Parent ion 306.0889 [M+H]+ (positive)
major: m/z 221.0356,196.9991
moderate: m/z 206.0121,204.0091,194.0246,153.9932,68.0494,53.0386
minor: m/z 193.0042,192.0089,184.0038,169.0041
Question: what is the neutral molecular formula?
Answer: C12H14F3N3OS
Question: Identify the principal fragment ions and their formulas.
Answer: 221.0356 C8H8F3N2S+; 206.0121 C7H5F3N2S+; 204.0091 C8H5F3NS+; 194.0246 C7H7F3NS+; 193.0042 C6H4F3N2S+; 153.9932 C4H3F3NS+; 68.0494 C4H6N+; 53.0386 C4H5+
Question: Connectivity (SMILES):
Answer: O=C(NC1CC1)C1CCCN1c1ncc(C(F)(F)F)s1
Question: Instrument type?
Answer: Orbitrap ID-X
Question: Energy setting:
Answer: NCE 60
